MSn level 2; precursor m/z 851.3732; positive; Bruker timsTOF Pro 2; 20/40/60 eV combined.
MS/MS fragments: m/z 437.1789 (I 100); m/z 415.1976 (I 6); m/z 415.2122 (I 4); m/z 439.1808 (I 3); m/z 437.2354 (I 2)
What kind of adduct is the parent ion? [2M+Na]+
Monoisotopic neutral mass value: 414.1903
Proposed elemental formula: C21H26N4O5
